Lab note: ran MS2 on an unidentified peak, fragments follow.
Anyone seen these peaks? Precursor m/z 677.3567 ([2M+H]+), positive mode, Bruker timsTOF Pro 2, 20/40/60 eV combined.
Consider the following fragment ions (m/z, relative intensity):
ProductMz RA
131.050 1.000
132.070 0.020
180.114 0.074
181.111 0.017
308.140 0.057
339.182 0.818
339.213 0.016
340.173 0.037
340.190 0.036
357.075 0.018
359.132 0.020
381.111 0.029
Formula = C19H22N4O2
Smiles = CN1C(=O)CC(CNCc2cc3ccccc3o2)C1c1cnn(C)c1
Name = (4S,5R)-4-({[(1-benzofuran-2-yl)methyl]amino}methyl)-1-methyl-5-(1-methyl-1H-pyrazol-4-yl)pyrrolidin-2-one
